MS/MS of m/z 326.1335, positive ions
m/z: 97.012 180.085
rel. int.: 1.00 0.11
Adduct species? [M+H]+. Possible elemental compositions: C13H14F3N7 (-0.2 ppm), C9H19F4N3O5 (+0.4 ppm), C8H20FN9S2 (-1.5 ppm), C12H18F3N3O4 (+3.9 ppm), C18H19N3OS (+4.1 ppm); 46 CHNOPSFCl formulas within 10 ppm. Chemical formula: C18H19N3OS. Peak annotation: 180.085 C10H14NS+; 97.012 C5H5S+. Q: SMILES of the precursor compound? CC(c1nnc(-c2ccccc2)o1)N(Cc1ccsc1)C1CC1. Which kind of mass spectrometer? Bruker timsTOF Pro 2. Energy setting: 40 eV.
